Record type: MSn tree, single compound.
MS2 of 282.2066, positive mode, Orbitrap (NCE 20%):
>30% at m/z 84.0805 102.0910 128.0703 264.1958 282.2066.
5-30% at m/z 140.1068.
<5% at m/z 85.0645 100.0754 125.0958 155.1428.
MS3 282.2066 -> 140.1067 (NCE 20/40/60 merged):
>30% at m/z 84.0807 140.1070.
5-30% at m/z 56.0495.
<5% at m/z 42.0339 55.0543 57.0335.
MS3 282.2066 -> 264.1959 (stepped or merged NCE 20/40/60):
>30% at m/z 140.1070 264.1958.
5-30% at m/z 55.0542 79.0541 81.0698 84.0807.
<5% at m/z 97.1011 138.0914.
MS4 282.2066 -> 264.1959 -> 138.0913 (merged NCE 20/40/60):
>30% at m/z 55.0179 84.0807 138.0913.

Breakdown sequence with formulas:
C16H28NO3+ -(C8H14O2)-> C8H14NO+
C16H28NO3+ -(H2O)-> C16H26NO2+ -(C8H14O)-> C8H12NO+
Q: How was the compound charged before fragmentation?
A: [M+H]+
Q: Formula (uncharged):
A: C16H27NO3
Q: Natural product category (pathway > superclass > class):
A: Alkaloids / Ornithine alkaloids / Pyrrolidine alkaloids
Q: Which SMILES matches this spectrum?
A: O=C(C(C)C(=O)CCCCC=CC)N1CCCC1CO
Q: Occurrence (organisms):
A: Penicillium citrinum
